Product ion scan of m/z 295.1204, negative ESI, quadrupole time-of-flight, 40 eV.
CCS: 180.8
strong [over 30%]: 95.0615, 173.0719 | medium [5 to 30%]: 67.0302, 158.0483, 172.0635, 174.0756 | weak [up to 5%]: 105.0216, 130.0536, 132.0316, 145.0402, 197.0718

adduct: [M-H]-
neutral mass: 296.1273
precursor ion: C16H15N4O2-
fragments: 173.0719 C10H9N2O-, 172.0635 C10H8N2O-, 158.0483 C9H6N2O-, 95.0615 C5H7N2-, 67.0302 C3H3N2-
formula: C16H16N4O2
rdbe: 11
groups: amide; benzene ring; pyrazole
smiles: C1CC1c1nc2ccc(NC(=O)c3cnn(CC)c3)cc2o1
